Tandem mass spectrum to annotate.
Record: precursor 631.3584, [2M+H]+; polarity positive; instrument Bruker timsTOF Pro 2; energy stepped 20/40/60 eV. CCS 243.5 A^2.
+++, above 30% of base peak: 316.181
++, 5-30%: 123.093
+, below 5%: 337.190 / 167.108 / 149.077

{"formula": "C18H22FN3O", "smiles": "Cc1n[nH]c(C)c1C(C)C(=O)N1CCCC1c1ccc(F)cc1"}
